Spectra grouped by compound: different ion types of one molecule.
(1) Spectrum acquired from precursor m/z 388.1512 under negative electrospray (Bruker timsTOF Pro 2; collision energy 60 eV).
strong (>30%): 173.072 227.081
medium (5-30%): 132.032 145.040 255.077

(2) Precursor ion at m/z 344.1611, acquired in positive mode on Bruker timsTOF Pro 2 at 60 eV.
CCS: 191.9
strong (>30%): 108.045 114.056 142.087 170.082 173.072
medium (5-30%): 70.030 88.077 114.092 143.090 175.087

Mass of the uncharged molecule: 343.1530 from 388.1512 as [M+HCOO]-, 343.1538 from 344.1611 as [M+H]+.
FORMULA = C18H21N3O4
FRAGMENTS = from the [M+HCOO]- precursor, 255.077 C14H11N2O3-, 227.081 C13H11N2O2-, 173.072 C10H9N2O-, 145.040 C8H5N2O-
SMILES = O=C(CCC(=O)N1CCOCC1)Nc1ccc2oc(C3CC3)nc2c1
